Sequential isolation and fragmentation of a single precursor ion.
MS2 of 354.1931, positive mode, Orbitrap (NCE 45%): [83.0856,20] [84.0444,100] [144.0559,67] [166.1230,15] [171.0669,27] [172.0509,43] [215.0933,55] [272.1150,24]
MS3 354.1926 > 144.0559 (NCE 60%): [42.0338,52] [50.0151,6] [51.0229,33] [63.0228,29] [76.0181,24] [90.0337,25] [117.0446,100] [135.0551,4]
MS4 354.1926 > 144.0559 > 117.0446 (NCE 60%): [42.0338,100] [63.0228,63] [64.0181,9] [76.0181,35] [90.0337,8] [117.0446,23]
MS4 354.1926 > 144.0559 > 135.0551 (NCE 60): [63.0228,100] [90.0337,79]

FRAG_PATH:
C19H24N5O2+ -(C11H18N2O2)-> C8H6N3+ -(CHN)-> C7H5N2+
ADDUCT: [M+H]+
FORMULA: C19H23N5O2
SMILES: O=C(NC1CCN(C2CCCCC2)C1=O)c1ccnc(-c2ncc[nH]2)c1
